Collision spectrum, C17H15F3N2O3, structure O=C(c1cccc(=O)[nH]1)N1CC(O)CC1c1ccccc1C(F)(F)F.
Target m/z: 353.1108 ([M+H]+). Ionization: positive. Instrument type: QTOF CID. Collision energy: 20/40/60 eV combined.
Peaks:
94.0295/1.00
335.1016/0.63 C17H14F3N2O2+
181.0614/0.56 C8H9N2O3+
122.0245/0.52
315.0949/0.36
275.0820/0.32
163.0508/0.31
353.1115/0.31 C17H16F3N2O3+
149.0354/0.25
295.0892/0.20
278.0623/0.17
177.0516/0.11
192.0824/0.07 C11H11FNO+
333.1046/0.06 C17H15F2N2O3+
317.0904/0.06 C17H12F3N2O+
157.0453/0.05
Ion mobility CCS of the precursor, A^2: 169.3
